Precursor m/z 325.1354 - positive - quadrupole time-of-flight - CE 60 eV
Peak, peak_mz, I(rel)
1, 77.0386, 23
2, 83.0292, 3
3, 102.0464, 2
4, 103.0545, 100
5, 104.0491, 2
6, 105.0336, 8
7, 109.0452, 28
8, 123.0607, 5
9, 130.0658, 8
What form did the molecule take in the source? [M+H]+
Annotate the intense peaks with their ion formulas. 123.0607 C8H8F+; 109.0452 C7H6F+; 103.0545 C8H7+; 77.0386 C6H5+
What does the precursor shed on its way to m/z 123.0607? C11H10N2O2
Proposed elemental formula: C19H17FN2O2
Rings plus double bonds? 12
Please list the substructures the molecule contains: amide; benzene ring; aryl fluoride
What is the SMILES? O=C(CCc1ccc(F)cc1)NCc1coc(-c2ccccc2)n1
